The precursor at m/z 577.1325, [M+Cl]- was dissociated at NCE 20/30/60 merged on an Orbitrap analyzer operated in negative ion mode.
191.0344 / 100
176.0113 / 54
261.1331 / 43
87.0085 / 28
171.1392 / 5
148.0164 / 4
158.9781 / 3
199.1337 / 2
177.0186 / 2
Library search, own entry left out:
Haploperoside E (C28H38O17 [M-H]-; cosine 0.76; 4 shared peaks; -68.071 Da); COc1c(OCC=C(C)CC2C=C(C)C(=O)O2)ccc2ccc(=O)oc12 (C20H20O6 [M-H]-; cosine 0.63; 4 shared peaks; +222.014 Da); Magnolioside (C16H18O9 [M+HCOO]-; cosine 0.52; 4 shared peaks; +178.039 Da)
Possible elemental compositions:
C24H30O14 (-0.8 ppm), C22H20F6N8O2 (+3.2 ppm), C29H26F4N2O2S (-3.7 ppm); 299 CHNOPSFCl formulas within 5 ppm
Proposed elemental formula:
C24H30O14
Peak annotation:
261.1331 C12H21O6-; 191.0344 C10H7O4-; 176.0113 C9H4O4-; 148.0164 C8H4O3-; 87.0085 C3H3O3-
Elucidated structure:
COc1cc2ccc(=O)oc2cc1OC1OC(COC2OC(C)C(O)C(O)C2O)C(O)C(OC(C)=O)C1O
